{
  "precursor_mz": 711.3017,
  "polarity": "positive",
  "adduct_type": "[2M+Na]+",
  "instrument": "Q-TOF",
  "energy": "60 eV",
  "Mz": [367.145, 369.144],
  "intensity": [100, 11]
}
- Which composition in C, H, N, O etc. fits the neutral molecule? C19H24N2O2S
- Molecular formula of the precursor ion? C38H48N4NaO4S2+
